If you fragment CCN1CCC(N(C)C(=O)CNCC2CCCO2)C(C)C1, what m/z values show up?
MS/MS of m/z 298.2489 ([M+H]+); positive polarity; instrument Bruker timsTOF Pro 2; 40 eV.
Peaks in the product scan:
(126.128,100) "C8H16N+"
(114.092,49) "C6H12NO+"
(70.066,31) "C4H8N+"
(157.171,8) "C9H21N2+"
(98.097,7) "C6H12N+"
(69.071,6) "C5H9+"
(83.050,5) "C5H7O+"
(84.081,5) "C5H10N+"
(96.081,5) "C6H10N+"
(85.066,4) "C5H9O+"
(124.112,4) "C8H14N+"
(97.089,3) "C6H11N+"
(197.166,2) "C11H21N2O+"
(82.066,2) "C5H8N+"
CCS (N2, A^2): 171.8
